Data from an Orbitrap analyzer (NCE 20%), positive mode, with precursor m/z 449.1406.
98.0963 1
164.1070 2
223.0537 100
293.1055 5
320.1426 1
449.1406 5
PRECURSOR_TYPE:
[M+H]+
What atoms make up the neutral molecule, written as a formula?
C21H25ClN4O3S
What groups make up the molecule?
amide; thioether; pyridine; piperidine; pyrimidine; aryl chloride
SMILES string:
Cc1nc2n(c(=O)c1C)C(CC(=O)N1CCC(COc3ccncc3Cl)CC1)CS2
